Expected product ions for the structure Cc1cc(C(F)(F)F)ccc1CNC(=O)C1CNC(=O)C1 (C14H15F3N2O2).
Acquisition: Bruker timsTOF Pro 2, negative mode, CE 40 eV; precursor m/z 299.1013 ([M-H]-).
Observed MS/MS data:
+, below 5%: 70.029 [C3H4NO-], 110.027 [C5H4NO2-], 159.040 | ++, 5-30%: 159.043 [C8H6F3-] | +++, above 30% of base peak: 98.025 [C4H4NO2-], 127.052 [C5H7N2O2-]
Ion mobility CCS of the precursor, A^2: 169.3
